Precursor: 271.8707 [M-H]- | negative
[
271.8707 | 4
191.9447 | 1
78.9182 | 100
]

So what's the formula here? C8H5Br2N
What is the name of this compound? 4,6-dibromo-1H-indole
Connectivity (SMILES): Brc1cc(Br)c2cc[nH]c2c1
Instrument: Orbitrap ID-X
Collision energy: NCE 60
